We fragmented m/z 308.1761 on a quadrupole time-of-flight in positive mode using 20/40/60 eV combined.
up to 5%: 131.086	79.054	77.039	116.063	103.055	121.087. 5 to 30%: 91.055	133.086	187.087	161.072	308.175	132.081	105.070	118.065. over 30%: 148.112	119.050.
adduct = [M+H]+
neutral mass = 307.1685
precursor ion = C19H22N3O+
diagnostic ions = 77.039 = phenyl
formula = C19H21N3O
rdbe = 11
smiles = Cc1ccc(-c2nnc(C(C)Nc3cc(C)ccc3C)o2)cc1
